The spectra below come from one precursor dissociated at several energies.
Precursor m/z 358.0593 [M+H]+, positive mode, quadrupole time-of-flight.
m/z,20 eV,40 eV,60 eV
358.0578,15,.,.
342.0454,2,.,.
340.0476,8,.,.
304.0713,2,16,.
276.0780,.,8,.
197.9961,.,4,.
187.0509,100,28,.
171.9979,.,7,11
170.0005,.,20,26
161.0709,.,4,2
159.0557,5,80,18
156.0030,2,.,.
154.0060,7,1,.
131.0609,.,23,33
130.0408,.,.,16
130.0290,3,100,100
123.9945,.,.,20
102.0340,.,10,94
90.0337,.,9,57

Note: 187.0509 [C10H7N2O2+] is the top peak at low CE, replaced by 130.0290 [C8H4NO+] once the energy is high.
1. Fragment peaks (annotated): 304.0713 C17H10N3O3+; 187.0509 C10H7N2O2+; 170.0005 C7H5ClNO2+; 159.0557 C9H7N2O+; 131.0609 C8H7N2+; 130.0290 C8H4NO+; 123.9945 C6H3ClN+; 90.0337 C6H4N+
2. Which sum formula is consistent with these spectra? C17H12ClN3O4
3. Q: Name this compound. 4-chloro-3-(3-methyl-4-oxo-3,4-dihydrophthalazine-1-amido)benzoic acid
4. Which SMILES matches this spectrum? Cn1nc(C(=O)Nc2cc(C(=O)O)ccc2Cl)c2ccccc2c1=O
